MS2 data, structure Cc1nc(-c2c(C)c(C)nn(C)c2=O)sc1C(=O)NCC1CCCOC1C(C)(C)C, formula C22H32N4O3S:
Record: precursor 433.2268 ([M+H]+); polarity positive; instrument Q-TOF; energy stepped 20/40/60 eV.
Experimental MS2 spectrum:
70.995 (23), 164.083 (226), 234.070 (211), 236.079 (40), 262.065 (999), 264.062 (64), 279.091 (40), 433.228 (633)
